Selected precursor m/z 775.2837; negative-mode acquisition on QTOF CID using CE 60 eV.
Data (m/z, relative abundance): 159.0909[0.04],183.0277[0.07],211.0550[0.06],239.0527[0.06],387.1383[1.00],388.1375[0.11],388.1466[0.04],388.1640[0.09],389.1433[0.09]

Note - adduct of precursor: [2M-H]-. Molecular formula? C20H24N2O4S. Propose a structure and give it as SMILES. CC(c1ccc(S(N)(=O)=O)cc1)N(C)C(=O)COc1ccc2c(c1)CCC2.
